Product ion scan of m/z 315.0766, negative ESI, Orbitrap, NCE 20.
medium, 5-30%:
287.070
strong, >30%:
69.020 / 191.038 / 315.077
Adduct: [M-H]-
Formula: C14H13ClN6O
Fragments: 191.038 C10H8ClN2-, 69.020 CHN4-
Smiles: c1ccn(-c2ccc(Cl)c(NC(=O)CCn3cnnn3)c2)c1
